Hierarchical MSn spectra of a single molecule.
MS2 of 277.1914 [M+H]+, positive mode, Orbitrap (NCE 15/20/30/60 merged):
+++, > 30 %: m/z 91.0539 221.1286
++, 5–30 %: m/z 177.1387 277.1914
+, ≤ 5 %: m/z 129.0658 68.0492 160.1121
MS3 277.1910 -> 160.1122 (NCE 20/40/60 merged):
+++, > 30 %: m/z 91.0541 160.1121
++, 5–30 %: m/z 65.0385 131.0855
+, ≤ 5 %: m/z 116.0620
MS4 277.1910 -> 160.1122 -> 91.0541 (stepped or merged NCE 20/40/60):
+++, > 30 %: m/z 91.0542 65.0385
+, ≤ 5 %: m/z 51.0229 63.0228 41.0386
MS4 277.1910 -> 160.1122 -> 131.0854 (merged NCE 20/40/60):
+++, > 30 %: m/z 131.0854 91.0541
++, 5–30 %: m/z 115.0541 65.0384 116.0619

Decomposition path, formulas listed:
C16H25N2O2+ -(C5H11NO2)-> C11H14N+ -(C4H7N)-> C7H7+
C16H25N2O2+ -(C5H11NO2)-> C11H14N+ -(CH3N)-> C10H11+
FORMULA	C16H24N2O2
SMILES	C1(NC(=O)OC(C)(C)C)CCN(Cc2ccccc2)C1
